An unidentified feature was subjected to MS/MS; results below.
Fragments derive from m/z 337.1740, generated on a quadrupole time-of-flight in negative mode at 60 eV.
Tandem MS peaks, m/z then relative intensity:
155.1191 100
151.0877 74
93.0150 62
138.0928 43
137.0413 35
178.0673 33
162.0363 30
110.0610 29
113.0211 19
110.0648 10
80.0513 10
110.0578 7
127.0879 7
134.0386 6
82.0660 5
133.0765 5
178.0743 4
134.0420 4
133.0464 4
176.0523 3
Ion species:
[M-H]-
Formula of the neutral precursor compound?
C18H24F2N2O2
Write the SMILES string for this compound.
CCNC(=O)C1(NC(=O)CC(C)c2ccc(F)cc2F)CCCC1
